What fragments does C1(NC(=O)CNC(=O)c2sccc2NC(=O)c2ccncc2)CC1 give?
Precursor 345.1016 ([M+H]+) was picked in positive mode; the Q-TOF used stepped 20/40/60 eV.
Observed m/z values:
231.0234=999 = C11H7N2O2S+ / 106.0292=110 = C6H4NO+ / 203.0280=76 = C10H7N2OS+ / 78.0344=46 = C5H4N+ / 151.9805=45 = C6H2NO2S+ / 115.0868=44 = C5H11N2O+ / 288.0445=44 = C13H10N3O3S+ / 327.0915=25 = C16H15N4O2S+
